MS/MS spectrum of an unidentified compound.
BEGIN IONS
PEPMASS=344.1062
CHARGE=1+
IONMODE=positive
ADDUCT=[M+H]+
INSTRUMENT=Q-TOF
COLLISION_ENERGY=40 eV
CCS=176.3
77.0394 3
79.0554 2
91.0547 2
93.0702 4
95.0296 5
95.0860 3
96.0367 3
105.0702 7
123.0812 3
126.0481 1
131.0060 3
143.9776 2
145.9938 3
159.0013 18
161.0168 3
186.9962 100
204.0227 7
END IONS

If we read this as [M+H]+, the neutral should be 344.1062 - 1.0073 = 343.0989 Da.
Elemental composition C16H19ClFNO4 (+0.8 ppm, RDBE 7), picked from 77 formulas within 10 ppm.
Taking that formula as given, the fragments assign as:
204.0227 C8H8ClFNO2+, loss of C8H12O2
186.9962 C8H5ClFO2+, loss of C8H15NO2
161.0168 C7H7ClFO+, loss of C9H13NO3
159.0013 C7H5ClFO+, loss of C9H15NO3
131.0060 C6H5ClF+, loss of C10H15NO4
105.0702 C8H9+, loss of C8H11ClFNO4
95.0296 C6H4F+, loss of C10H16ClNO4
93.0702 C7H9+, loss of C9H11ClFNO4
Observed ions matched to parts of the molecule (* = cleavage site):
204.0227 *NC(=O)c1cc(OC)cc(Cl)c1F
186.9962 *C(=O)c1cc(OC)cc(Cl)c1F
161.0168 *c1cc(OC)cc(Cl)c1F
159.0013 *c1cc(OC)cc(Cl)c1F
The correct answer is 3-chloro-2-fluoro-N-[(1R,3R)-3-hydroxy-7-oxaspiro[3.5]nonan-1-yl]-5-methoxybenzamide, C16H19ClFNO4, SMILES COc1cc(Cl)c(F)c(C(=O)NC2CC(O)C23CCOCC3)c1.
